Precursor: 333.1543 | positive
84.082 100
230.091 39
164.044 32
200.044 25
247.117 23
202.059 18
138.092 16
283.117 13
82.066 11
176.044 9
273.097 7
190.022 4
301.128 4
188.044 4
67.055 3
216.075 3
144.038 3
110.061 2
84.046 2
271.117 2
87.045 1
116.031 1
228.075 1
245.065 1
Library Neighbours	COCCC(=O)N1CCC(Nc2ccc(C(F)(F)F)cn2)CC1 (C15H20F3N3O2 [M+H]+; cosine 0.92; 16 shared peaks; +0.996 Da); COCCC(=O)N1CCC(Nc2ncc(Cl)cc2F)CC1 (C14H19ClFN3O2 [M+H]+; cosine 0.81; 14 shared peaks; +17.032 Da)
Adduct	[M+H]+
Formula	C14H19F3N4O2
Fragments	230.091 C10H11F3N3+; 164.044 C5H5F3N3+; 84.082 C5H10N+
Diagnostic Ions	84.082 = tetrahydropyridinium (piperidine type)
Smiles	C1(Nc2ccc(C(F)(F)F)nn2)CCN(C(=O)CCOC)CC1
Instrument	Bruker timsTOF Pro 2
Collision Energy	40 eV
